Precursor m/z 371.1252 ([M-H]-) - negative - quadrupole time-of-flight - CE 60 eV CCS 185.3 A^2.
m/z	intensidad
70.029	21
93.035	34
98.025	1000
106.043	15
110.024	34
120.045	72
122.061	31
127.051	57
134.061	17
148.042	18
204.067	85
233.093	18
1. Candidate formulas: C10H22FN6O6P (+0.6 ppm), C19H20N2O6 (+0.9 ppm), C12H26ClN4O5P (-1.2 ppm), C20H18F6 (+3.2 ppm), C13H29N2O4PS2 (+4.9 ppm); 111 CHNOPSFCl formulas within 10 ppm
2. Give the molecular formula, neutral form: C19H20N2O6
3. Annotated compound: 2-{3-[({1-[(furan-2-yl)methyl]-5-oxopyrrolidin-3-yl}formamido)methyl]phenoxy}acetic acid
4. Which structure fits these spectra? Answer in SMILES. O=C(O)COc1cccc(CNC(=O)C2CC(=O)N(Cc3ccco3)C2)c1
